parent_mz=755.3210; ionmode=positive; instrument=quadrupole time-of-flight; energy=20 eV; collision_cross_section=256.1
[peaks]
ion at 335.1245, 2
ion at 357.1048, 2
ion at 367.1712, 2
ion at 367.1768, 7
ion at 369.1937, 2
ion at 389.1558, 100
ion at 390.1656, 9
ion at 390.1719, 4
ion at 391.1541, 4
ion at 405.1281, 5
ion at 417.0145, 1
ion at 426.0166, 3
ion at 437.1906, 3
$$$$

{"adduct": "[2M+Na]+", "neutral_mass": "366.1667", "formula": "C18H21F3N4O"}
